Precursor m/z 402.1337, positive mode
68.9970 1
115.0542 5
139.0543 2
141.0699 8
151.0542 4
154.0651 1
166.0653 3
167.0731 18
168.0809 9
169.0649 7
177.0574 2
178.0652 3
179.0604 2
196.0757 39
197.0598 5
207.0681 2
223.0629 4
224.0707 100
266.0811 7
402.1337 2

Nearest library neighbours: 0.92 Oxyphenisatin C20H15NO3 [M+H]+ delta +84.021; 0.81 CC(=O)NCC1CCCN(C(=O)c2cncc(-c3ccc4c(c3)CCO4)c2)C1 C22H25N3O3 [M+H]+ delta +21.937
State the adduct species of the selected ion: [M+H]+
Mass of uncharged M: 401.1263
Possible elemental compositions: C24H19NO5 (+0.3 ppm), C25H23NS2 (-1.9 ppm), C13H21F6NO6 (-2.2 ppm), C13H22ClF2N5O5 (-3.3 ppm); 73 CHNOPSFCl formulas within 5 ppm
Deduce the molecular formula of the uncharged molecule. C24H19NO5
Which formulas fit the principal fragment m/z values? 266.0811 C16H12NO3+; 224.0707 C14H10NO2+; 223.0629 C14H9NO2+; 196.0757 C13H10NO+
Can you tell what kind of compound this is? Benzenoids / Phenol esters
Proposed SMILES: CC(=O)Oc1ccc(C2(c3ccc(OC(C)=O)cc3)C(=O)Nc3ccccc32)cc1
Compound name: Oxyphenisatin acetate
MS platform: Orbitrap ID-X, MSn scans merged into one pseudo-MS2
CE: merged NCE 15/20/40/60
